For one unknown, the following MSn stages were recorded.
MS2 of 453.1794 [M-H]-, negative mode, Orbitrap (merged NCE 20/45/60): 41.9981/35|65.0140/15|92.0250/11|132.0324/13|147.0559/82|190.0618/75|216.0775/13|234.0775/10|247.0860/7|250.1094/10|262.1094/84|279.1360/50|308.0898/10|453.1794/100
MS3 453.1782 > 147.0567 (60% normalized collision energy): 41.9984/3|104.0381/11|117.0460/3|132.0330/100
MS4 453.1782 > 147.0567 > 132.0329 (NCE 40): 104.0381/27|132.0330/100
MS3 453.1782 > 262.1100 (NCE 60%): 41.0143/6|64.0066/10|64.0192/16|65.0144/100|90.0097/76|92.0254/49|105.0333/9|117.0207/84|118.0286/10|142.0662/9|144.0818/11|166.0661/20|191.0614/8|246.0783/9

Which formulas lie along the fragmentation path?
C24H21N8O2- -(C16H14N6O)-> C8H7N2O- -(CH3)-> C7H4N2O-
C24H21N8O2- -(C9H9N3O2)-> C15H12N5-
Q: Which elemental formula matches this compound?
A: C24H22N8O2
Q: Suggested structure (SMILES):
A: c12cc(C(=O)NCCC3CN(c4ncnc5[nH]ncc45)c4ccccc43)ccc1[nH]c(=O)n2C
